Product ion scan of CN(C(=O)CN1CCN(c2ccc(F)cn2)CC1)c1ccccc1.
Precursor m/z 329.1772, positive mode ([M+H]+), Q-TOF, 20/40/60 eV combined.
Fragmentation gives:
30-100% at m/z 139.0670	165.0828	194.1093	329.1779.
5-30% at m/z 82.0654	96.0247	113.0516	137.0514	151.0663	163.0670	164.0632	179.0858.
CCS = 181.7
